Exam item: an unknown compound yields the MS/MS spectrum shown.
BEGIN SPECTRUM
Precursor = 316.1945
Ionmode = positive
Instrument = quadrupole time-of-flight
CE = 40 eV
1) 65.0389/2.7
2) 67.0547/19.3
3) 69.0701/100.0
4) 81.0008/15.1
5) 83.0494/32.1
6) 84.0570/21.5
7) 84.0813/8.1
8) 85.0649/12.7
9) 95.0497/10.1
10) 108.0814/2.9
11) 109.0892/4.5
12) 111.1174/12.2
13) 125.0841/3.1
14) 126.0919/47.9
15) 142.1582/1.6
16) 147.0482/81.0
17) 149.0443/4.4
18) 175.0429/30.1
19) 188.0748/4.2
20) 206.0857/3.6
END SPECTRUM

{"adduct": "[M+H]+", "precursor_ion": "C16H30NO3S+", "fragments": "175.0429 C7H11O3S+; 147.0482 C6H11O2S+; 126.0919 C7H12NO+; 84.0570 C5H8O+; 83.0494 C5H7O+; 81.0008 CH5O2S+; 69.0701 C5H9+; 67.0547 C5H7+", "formula": "C16H29NO3S", "smiles": "C1CC1(CC(=O)N(C)C1CCCCCCC1)CS(C)(=O)=O"}
